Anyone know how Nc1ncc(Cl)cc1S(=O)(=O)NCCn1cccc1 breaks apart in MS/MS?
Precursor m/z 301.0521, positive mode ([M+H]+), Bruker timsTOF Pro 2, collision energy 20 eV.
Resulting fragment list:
301.0527 = 1000 C11H14ClN4O2S+; 109.0764 = 694 C6H9N2+; 127.0061 = 196 C5H4ClN2+; 190.9682 = 176 C5H4ClN2O2S+; 81.0574 = 117 C5H7N+;
129.0214 = 115 C5H6ClN2+; 173.0386 = 74 C6H9N2O2S+; 111.0913 = 42 C6H11N2+
Ion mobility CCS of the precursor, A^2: 159.3
